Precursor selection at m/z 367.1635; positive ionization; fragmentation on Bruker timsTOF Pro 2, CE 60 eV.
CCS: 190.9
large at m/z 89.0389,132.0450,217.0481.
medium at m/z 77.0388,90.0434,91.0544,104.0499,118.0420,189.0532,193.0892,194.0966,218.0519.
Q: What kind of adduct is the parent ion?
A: [M+H]+
Q: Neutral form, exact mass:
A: 366.1555
Q: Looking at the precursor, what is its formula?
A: C19H22F3N2O2+
Q: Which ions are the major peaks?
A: 217.0481 C10H8F3O2+; 194.0966 C14H12N+; 189.0532 C9H8F3O+; 104.0499 C7H6N+; 91.0544 C7H7+; 89.0389 C7H5+; 77.0388 C6H5+
Q: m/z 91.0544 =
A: C7H7+
Q: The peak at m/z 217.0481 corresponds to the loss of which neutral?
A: C9H14N2
Q: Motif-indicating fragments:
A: 91.0544 = benzyl/tropylium, 77.0388 = phenyl
Q: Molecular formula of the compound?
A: C19H21F3N2O2
Q: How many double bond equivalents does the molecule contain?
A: 9
Q: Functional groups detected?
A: amide; tertiary amine; benzene ring; trifluoromethyl
Q: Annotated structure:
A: C(c1ccccc1NC(=O)c1ccc(COCC(F)(F)F)cc1)N(C)C
